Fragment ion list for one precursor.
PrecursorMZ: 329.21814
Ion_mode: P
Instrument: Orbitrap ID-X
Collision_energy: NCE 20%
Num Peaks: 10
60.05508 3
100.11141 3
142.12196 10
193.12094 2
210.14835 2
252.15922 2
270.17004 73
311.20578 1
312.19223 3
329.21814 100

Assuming [M+H]+, what neutral mass results? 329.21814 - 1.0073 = 328.2109 Da.
How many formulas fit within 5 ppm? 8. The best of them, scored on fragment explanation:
C13H30F2N4OS +0.1 ppm, 95%
C15H28N4O4 -0.6 ppm, 99%
C9H29N8O3P +2.6 ppm, 97%
Chosen: C15H28N4O4. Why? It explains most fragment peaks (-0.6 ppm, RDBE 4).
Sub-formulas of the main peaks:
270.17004 C14H24NO4+, loss of CH5N3
142.12196 C8H16NO+, loss of C7H13N3O3
100.11141 C6H14N+, loss of C9H15N3O4
60.05508 CH6N3+, loss of C14H23NO4
Bond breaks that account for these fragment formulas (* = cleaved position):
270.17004 *C1CC(C(=O)O)C(O)C1C(NC(C)=O)C(CC)CC
142.12196 *C(NC(C)=O)C(CC)CC
100.11141 *NC(*)C(CC)CC
60.05508 *N=C(N)N
Compound: Peramivir. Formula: C15H28N4O4. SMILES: CCC(CC)C(NC(C)=O)C1C(N=C(N)N)CC(C(=O)O)C1O.
Because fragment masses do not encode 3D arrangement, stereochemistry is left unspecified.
